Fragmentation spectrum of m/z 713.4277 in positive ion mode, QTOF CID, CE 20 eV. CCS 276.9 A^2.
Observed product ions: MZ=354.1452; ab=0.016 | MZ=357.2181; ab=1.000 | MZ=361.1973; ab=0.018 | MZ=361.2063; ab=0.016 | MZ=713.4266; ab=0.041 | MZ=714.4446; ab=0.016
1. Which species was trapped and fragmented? [2M+H]+
2. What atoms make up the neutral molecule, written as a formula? C21H28N2O3
3. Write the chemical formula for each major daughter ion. 357.2181 C21H29N2O3+
4. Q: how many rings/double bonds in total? 9
